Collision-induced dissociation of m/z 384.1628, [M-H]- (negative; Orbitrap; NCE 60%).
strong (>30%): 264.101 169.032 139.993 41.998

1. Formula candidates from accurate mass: C12H25F2N7O3S (-1.8 ppm), C22H27NO3S (-2.8 ppm), C14H29ClFN5O2S (-3.6 ppm), C14H26ClF6N3 (-4.9 ppm); 38 CHNOPSFCl formulas within 5 ppm
2. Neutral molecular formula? C22H27NO3S
3. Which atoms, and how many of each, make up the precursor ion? C22H26NO3S-
4. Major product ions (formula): 169.032 C8H9O2S-; 139.993 C6H4O2S-; 41.998 CNO-
5. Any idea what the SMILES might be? CCS(=O)(=O)c1ccc(C(C)NC(=O)C2(c3cccc(C)c3)CCC2)cc1
